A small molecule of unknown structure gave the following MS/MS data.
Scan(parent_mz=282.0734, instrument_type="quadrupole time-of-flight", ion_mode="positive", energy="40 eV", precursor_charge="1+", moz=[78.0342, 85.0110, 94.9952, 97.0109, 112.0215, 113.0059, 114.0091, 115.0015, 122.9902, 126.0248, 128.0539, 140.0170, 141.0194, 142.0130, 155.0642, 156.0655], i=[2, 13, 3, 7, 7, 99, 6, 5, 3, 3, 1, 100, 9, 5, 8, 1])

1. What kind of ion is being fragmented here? [M+H]+
2. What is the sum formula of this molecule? C12H15N3OS2
3. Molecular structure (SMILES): CCCc1cnc(NCc2cc(C(N)=O)cs2)s1
